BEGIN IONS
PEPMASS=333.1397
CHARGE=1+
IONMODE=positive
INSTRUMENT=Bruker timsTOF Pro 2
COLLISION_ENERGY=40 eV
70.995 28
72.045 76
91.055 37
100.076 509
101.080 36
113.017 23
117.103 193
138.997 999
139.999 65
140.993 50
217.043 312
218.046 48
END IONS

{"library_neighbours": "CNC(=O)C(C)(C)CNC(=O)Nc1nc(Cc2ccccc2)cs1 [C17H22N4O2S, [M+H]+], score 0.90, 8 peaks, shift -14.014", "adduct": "[M+H]+", "formula": "C16H20N4O2S", "fragments": "217.043 C11H9N2OS+, 138.997 C5H3N2OS+, 100.076 C5H10NO+", "groups": "amide, urea, benzene ring, thiazole", "smiles": "CN(C)C(=O)CCNC(=O)Nc1nc(Cc2ccccc2)cs1"}
